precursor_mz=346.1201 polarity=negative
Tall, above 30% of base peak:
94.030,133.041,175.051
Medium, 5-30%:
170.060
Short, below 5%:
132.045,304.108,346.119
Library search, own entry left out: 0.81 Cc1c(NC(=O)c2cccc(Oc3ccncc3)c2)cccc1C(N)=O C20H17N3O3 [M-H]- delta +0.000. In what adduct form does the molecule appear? [M-H]-. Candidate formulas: C20H17N3O3 (+1.1 ppm), C10H15F2N9O3 (+2.3 ppm), C12H24ClF2N3O2S (+8.0 ppm), C11H20F3N3O6 (-8.8 ppm); 74 CHNOPSFCl formulas within 10 ppm. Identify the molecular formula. C20H17N3O3. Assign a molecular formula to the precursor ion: C20H16N3O3-. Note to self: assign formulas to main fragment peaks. 175.051 C9H7N2O2-; 170.060 C11H8NO-; 133.041 C7H5N2O-; 94.030 C5H4NO-. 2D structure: CC(=O)Nc1cccc(NC(=O)c2cccc(Oc3ccncc3)c2)c1. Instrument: Bruker timsTOF Pro 2. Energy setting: 40 eV. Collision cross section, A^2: 196.4.
